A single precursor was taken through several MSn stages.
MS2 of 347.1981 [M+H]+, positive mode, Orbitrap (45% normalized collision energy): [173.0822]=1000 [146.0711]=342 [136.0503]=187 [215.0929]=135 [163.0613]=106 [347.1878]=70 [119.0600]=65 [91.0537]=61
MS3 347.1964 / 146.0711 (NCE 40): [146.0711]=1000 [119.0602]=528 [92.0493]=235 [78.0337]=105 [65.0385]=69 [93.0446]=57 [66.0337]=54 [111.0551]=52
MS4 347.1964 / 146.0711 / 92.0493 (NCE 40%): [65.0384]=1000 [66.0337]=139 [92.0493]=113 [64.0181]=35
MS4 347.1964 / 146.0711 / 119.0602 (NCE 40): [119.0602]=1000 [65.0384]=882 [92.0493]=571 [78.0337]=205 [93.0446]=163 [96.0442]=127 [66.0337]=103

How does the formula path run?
C20H23N6+, minus C12H15N3 gives C8H8N3+, minus C2H2N2 gives C6H6N+
C20H23N6+, minus C12H15N3 gives C8H8N3+, minus CHN gives C7H7N2+
{"formula": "C20H22N6", "smiles": "CC(C)(C)c1nc2ccccc2n1C1CN(c2nccn3nccc23)C1", "name": "2-tert-butyl-1-(1-{pyrazolo[1,5-a]pyrazin-4-yl}azetidin-3-yl)-1H-1,3-benzodiazole"}
